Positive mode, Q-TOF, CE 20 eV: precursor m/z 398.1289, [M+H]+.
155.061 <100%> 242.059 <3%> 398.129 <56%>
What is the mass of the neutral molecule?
397.1209
Molecular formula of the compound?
C19H19N5O3S
Groups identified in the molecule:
nitrile; sulfonamide; pyridine; pyrimidine
Canonical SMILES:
CCS(=O)(=O)N1CCc2c(ncn(Cc3cn4ccccc4c3C#N)c2=O)C1
Putative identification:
2-{[7-(ethanesulfonyl)-4-oxo-3H,4H,5H,6H,7H,8H-pyrido[3,4-d]pyrimidin-3-yl]methyl}indolizine-1-carbonitrile
